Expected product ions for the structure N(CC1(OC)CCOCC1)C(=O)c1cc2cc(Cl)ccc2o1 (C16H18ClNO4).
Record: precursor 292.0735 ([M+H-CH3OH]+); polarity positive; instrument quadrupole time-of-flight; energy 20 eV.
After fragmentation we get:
{"moz": [79.0542, 97.0651, 110.0602, 178.9899, 196.0168, 262.0637, 274.0634, 292.0742], "i": [3.8, 100.0, 7.9, 24.2, 15.2, 48.5, 11.9, 45.5], "label": ["C6H7+", "C6H9O+", "C6H8NO+", "C9H4ClO2+", "C9H7ClNO2+", "C14H13ClNO2+", "C15H13ClNO2+", "C15H15ClNO3+"]}
Collision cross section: 167.6
